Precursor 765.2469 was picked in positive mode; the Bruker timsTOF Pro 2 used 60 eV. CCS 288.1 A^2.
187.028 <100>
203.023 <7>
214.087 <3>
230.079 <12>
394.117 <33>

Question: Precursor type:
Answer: [2M+Na]+
Question: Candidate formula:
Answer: C19H18FN3O4
Question: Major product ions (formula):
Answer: 394.117 C19H18FN3NaO4+
Question: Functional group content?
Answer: amide; benzene ring; aryl fluoride
Question: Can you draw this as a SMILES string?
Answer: n1onc(NC(=O)c2ccccc2F)c1-c1ccc(OCC)c(OCC)c1
